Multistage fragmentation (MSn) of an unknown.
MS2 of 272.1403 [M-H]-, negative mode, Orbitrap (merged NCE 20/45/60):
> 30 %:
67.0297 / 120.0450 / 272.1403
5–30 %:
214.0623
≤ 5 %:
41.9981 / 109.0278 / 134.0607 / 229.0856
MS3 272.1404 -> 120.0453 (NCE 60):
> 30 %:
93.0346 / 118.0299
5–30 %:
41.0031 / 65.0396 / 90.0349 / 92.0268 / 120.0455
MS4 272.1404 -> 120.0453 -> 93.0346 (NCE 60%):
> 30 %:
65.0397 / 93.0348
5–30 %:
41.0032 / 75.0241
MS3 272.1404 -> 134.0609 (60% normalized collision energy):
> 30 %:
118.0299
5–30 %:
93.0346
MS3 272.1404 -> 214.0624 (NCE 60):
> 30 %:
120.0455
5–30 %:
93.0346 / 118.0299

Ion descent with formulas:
C15H18N3O2- -(C7H10N2O)-> C8H8NO-
C15H18N3O2- -(C4H10)-> C11H8N3O2-
Formula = C15H19N3O2
Smiles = CC(C)Oc1ccc(C(C)NC(=O)c2cn[nH]c2)cc1
